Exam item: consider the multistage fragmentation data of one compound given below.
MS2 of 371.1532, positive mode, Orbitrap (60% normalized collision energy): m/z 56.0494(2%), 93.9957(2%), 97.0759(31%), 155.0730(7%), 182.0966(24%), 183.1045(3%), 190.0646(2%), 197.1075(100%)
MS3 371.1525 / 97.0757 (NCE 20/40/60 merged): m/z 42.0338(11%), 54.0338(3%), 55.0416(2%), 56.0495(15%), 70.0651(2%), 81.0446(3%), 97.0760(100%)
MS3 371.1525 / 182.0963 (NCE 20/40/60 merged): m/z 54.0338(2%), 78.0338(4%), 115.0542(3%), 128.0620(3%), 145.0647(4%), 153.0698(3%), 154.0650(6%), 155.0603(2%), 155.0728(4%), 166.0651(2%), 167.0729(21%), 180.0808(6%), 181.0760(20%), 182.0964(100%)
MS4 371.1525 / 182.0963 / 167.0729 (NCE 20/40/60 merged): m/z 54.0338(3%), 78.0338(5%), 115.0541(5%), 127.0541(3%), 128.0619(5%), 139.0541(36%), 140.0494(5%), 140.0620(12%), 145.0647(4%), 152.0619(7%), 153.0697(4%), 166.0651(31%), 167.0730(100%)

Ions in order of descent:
C19H23N4O2S+, minus C14H14N2O2S gives C5H9N2+
C19H23N4O2S+, minus C6H11N3O2S gives C13H12N+, minus CH3 gives C12H9N+
1. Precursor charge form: [M+H]+
2. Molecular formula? C19H22N4O2S
3. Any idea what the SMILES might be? Cc1cnn(C)c1S(=O)(=O)N(C)C(C)c1cccc(-c2ccncc2)c1
